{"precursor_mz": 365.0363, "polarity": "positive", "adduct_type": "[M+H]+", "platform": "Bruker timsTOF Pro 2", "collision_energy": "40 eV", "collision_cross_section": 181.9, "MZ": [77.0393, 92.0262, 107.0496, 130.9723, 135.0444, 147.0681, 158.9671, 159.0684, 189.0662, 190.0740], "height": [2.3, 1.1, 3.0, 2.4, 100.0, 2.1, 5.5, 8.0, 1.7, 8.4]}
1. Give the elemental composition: C16H13ClN2O4S
2. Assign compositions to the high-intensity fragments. 190.0740 C10H10N2O2+; 158.9671 C6H4ClOS+
3. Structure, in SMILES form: COc1ccc(-c2nc(CS(=O)(=O)c3cccc(Cl)c3)no2)cc1
